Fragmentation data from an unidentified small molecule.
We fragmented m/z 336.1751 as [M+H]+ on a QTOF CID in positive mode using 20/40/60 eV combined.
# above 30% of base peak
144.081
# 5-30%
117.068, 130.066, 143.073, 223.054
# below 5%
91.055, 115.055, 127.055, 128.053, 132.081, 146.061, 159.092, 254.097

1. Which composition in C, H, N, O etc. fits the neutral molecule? C17H25N3O2S
2. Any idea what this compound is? [cyclohexyl(methyl)sulfamoyl][2-(1H-indol-3-yl)ethyl]amine
3. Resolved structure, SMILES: CN(C1CCCCC1)S(=O)(=O)NCCc1c[nH]c2ccccc12
